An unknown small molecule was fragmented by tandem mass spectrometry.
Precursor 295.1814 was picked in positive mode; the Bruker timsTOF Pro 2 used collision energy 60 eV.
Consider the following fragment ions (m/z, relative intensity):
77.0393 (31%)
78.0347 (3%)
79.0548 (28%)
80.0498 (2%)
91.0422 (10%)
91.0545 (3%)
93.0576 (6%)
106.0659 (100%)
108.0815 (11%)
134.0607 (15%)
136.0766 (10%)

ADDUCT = [M+H]+
NEUTRAL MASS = 294.1732
FORMULA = C19H22N2O
RDBE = 10
GROUPS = amide; benzene ring; pyridine; piperidine
SMILES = Cc1ccc(C(=O)N2CCC(c3ccccc3)CC2)c(C)n1
